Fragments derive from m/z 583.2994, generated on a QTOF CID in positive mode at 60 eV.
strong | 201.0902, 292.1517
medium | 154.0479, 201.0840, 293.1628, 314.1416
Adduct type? [2M+H]+
Neutral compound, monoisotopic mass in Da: 291.1471
MolecularFormula: C16H21NO4
Structure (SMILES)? c1ccc(C(C)(C)CC(=O)N2CCOCC2C(=O)O)cc1
Identity: 4-(3-methyl-3-phenylbutanoyl)morpholine-3-carboxylic acid
